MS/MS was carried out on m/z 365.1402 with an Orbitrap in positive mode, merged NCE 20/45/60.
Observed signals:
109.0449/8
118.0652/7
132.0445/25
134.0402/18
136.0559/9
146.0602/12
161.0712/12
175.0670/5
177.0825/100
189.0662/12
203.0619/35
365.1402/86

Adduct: [M+H]+
Formula: C20H17FN4O2
Precursor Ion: C20H18FN4O2+
Fragments: 203.0619 C11H8FN2O+; 189.0662 C10H9N2O2+; 177.0825 C10H10FN2+; 146.0602 C9H8NO+; 132.0445 C8H6NO+
Rdbe: 14
Smiles: Cn1nc(-c2ccc(F)cc2)cc1C(=O)Nc1ccc2c(c1)C(=O)NCC2
